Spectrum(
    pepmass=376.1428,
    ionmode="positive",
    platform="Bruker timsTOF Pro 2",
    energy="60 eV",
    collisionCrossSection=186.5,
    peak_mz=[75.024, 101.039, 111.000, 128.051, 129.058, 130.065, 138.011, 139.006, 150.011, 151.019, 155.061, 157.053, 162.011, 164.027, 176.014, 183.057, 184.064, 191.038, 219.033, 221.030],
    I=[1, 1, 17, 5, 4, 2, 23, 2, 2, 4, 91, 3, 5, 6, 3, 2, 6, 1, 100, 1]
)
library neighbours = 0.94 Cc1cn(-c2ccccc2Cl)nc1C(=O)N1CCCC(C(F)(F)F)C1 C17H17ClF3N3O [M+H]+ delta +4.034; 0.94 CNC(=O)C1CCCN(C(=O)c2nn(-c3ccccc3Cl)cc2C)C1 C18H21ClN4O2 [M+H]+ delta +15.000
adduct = [M+H]+
formula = C19H22ClN3O3
precursor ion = C19H23ClN3O3+
fragments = 219.033 C11H8ClN2O+; 162.011 C9H5ClN+; 155.061 C10H7N2+; 111.000 C6H4Cl+
smiles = O=C(O)CCC1CCCN(C(=O)c2nn(-c3ccccc3Cl)cc2C)C1
